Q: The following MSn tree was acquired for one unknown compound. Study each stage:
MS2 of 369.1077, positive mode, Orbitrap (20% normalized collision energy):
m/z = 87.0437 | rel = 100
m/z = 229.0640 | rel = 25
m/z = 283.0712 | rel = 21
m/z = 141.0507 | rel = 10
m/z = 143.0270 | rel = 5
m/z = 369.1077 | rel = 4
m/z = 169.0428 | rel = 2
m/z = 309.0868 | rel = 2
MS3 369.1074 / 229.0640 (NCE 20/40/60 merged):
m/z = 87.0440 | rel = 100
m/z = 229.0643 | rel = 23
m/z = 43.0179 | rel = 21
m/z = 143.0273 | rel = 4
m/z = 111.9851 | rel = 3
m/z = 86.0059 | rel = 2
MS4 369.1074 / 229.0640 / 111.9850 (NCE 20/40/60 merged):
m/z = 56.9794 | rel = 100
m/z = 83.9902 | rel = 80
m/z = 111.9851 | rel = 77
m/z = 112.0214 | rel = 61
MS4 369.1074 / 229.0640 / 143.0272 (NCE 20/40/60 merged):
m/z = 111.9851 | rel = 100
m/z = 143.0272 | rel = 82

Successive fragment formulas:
C17H19F2N2O3S+, minus C8H6F2 gives C9H13N2O3S+, minus C5H11NO2 gives C4H2NOS+
C17H19F2N2O3S+, minus C8H6F2 gives C9H13N2O3S+, minus C4H6O2 gives C5H7N2OS+
Q: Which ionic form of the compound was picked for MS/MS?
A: [M+H]+
Q: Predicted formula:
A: C17H18F2N2O3S
Q: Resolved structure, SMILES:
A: CC(c1cc(F)ccc1F)N(C)C(=O)c1cnc(C2(C)OCCO2)s1
